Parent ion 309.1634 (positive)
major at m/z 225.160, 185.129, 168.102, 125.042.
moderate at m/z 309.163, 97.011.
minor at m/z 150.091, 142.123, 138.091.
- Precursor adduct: [M+H]+
- Candidate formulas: C16H24N2O2S (+0.9 ppm), C24H20 (-1.2 ppm), C14H29O3PS (-4.5 ppm), C18H22F2O2 (-8.6 ppm); 27 CHNOPSFCl formulas within 10 ppm
- Composition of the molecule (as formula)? C16H24N2O2S
- Proposed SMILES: CCC(NC(=O)N1CCC2(CCOCC2)C1)c1cccs1
- Instrument: Bruker timsTOF Pro 2
- Energy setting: 20 eV
- CCS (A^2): 175.6
